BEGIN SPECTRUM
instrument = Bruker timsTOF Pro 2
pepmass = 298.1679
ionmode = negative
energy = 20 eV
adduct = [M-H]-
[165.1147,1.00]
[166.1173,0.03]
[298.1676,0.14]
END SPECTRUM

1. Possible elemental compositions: C16H21N5O (+1.9 ppm), C16H29NS2 (+3.5 ppm), C13H25N5OS (-9.4 ppm); 17 CHNOPSFCl formulas within 10 ppm
2. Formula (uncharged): C16H21N5O
3. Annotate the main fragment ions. 165.1147 C8H13N4-
4. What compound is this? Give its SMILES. Cc1nc(C2CCCCN2C(=O)c2cc[nH]c2C2CC2)n[nH]1
5. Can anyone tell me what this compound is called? 1-(2-cyclopropyl-1H-pyrrole-3-carbonyl)-2-(5-methyl-1H-1,2,4-triazol-3-yl)piperidine
